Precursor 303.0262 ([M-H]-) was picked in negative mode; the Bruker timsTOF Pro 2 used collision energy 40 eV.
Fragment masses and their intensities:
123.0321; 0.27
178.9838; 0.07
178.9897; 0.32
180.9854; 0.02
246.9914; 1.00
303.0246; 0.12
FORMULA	C11H8ClF3N4O
SMILES	Cn1cnnc1NC(=O)c1cc(Cl)cc(C(F)(F)F)c1
